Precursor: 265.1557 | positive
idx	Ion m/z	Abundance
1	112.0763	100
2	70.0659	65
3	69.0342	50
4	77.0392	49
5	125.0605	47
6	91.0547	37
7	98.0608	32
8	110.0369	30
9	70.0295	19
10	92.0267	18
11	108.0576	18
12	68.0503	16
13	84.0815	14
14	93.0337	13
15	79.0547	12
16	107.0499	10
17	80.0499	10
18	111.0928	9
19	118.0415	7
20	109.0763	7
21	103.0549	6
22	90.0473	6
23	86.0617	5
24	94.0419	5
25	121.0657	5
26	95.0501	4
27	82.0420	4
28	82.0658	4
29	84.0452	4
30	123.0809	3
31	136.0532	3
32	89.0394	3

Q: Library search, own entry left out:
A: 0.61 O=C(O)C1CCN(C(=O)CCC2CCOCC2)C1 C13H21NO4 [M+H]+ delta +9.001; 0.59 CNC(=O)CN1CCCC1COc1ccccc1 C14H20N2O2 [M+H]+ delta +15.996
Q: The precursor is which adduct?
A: [M+H]+
Q: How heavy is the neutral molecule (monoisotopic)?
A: 264.1474
Q: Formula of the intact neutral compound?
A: C14H20N2O3
Q: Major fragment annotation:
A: 125.0605 C7H9O2+; 112.0763 C6H10NO+; 77.0392 C6H5+; 70.0659 C4H8N+; 69.0342 C4H5O+
Q: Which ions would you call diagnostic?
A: 77.0392 = phenyl, 70.0659 = pyrrolinium (proline/pyrrolidine immonium)
Q: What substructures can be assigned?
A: amide; methoxy; secondary amine; benzene ring; pyrrolidine
Q: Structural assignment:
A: C(CNC(=O)C1CCNC1)Oc1cccc(OC)c1
Q: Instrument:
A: Bruker timsTOF Pro 2
Q: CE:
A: 60 eV
Q: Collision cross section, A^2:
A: 164.2
